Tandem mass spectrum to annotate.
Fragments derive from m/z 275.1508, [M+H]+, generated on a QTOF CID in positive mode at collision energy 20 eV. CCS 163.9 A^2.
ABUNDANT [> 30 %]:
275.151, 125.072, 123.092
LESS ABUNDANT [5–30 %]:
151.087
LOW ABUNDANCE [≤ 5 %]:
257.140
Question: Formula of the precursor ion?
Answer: C14H19N4O2+
Question: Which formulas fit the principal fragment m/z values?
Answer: 151.087 C8H11N2O+, 125.072 C6H9N2O+, 123.092 C7H11N2+
Question: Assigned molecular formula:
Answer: C14H18N4O2
Question: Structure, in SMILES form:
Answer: Cc1ccc(O)c(NC(=O)C(C)c2c(C)n[nH]c2C)n1
